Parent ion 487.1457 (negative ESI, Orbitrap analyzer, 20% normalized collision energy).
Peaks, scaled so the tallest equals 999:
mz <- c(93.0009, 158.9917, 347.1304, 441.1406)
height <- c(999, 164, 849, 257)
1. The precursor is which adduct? [M+HCOO]-
2. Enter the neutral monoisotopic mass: 442.1475
3. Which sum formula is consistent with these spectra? C22H23FN4O3S
4. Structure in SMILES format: CCS(=O)(=O)N1CCCc2cc(NC(=O)c3cc(-c4ccc(F)cc4)nn3C)ccc21
